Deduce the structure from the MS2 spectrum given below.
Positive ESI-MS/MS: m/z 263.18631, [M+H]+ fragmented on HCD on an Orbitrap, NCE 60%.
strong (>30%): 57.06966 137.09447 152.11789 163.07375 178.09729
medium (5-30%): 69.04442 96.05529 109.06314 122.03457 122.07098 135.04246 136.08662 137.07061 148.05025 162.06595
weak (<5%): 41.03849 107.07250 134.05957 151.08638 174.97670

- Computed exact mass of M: 262.1794
- Identify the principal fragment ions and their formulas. 178.09729 C9H12N3O+; 163.07375 C8H9N3O+; 162.06595 C8H8N3O+; 152.11789 C8H14N3+; 148.05025 C7H6N3O+; 137.09447 C7H11N3+; 122.03457 C5H4N3O+; 57.06966 C4H9+
- Can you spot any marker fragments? 57.06966 = butyl cation
- Deduce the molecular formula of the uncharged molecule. C14H22N4O
- IHD? 6
- SMILES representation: CC1CC(NC(=O)Nc2cnc(C(C)(C)C)nc2)C1
